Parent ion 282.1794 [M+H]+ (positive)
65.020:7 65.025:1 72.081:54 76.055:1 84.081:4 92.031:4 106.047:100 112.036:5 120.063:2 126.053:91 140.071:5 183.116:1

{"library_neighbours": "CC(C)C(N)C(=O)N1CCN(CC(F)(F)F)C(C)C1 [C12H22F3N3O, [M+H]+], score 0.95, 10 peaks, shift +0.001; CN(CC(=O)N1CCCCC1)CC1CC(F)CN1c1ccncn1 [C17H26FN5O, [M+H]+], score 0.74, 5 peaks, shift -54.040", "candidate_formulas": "C12H22F3N3O (+2.2 ppm), C10H27N5S2 (+4.8 ppm), C14H23N3O3 (-6.5 ppm); 10 CHNOPSFCl formulas within 10 ppm", "formula": "C12H22F3N3O", "precursor_ion": "C12H23F3N3O+", "fragments": "126.053 C4H7F3N+, 112.036 C3H5F3N+, 106.047 C4H6F2N+, 72.081 C4H10N+, 65.020 C2H3F2+", "name": "2-amino-1-[3-methyl-4-(2,2,2-trifluoroethyl)piperazin-1-yl]pentan-1-one", "smiles": "CCCC(N)C(=O)N1CCN(CC(F)(F)F)C(C)C1", "instrument": "Bruker timsTOF Pro 2", "collision_energy": "60 eV", "ccs": "163.7"}
